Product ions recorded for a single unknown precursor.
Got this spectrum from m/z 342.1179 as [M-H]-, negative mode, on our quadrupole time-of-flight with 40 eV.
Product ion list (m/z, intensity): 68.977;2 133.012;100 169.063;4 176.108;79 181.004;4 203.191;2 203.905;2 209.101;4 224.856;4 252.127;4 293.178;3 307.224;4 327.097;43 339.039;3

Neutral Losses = CH3 (a methyl radical) to 327.097
Formula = C19H21NO3S
Groups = carboxylic acid; amide; benzene ring; thiophene
Smiles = CC(NC(=O)C12CCC(C(=O)O)(CC1)C2)c1cc2ccccc2s1
Name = 4-{[1-(1-benzothiophen-2-yl)ethyl]carbamoyl}bicyclo[2.2.1]heptane-1-carboxylic acid
